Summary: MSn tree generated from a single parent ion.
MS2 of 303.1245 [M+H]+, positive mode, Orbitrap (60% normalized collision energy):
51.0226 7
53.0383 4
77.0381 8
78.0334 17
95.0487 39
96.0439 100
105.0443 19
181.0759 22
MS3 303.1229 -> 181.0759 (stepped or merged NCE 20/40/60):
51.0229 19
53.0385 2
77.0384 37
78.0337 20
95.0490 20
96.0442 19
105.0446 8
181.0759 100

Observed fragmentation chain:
C18H15N4O+ -(C6H6N2O)-> C12H9N2+
Give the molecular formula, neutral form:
C18H14N4O
What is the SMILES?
O=C(NN=C(c1ccccc1)c1ccccn1)c1ccccn1
